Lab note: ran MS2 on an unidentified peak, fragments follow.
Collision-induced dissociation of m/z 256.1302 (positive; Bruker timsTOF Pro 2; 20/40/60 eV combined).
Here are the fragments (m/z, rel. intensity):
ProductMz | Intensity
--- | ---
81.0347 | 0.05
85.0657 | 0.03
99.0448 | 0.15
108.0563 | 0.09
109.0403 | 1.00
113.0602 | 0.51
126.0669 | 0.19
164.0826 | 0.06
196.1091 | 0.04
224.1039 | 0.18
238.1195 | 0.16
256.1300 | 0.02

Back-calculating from [M+H]+, 256.1302 - 1.0073 yields a neutral mass of 255.1229 Da.
Formula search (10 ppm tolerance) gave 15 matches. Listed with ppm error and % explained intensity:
C11H17N3O4 +4.0 ppm, 97%
C9H19F2N3OS +4.8 ppm, 14%
C9H14FN7O -5.7 ppm, 55%
C6H18ClN7O2 +7.3 ppm, 10%
C11H18ClN5 -8.4 ppm, 47%
m/z 99.0448 cannot arise from C9H14FN7O, but from C11H17N3O4 it is readily C5H7O2+.
Selected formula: C11H17N3O4 (error +4.0 ppm, RDBE 5).
The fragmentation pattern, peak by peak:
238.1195 C11H16N3O3+, loss of water (H2O)
224.1039 C10H14N3O3+, loss of methanol (CH4O)
126.0669 C5H8N3O+, loss of C6H10O3
113.0602 C6H9O2+, loss of C5H9N3O2
109.0403 C5H5N2O+, loss of C6H13NO3
Verdict: 4-methoxy-3-methyl-3-[(5-methyl-1H-pyrazol-3-yl)formamido]butanoic acid, formula C11H17N3O4, SMILES COCC(C)(CC(=O)O)NC(=O)c1cc(C)[nH]n1.
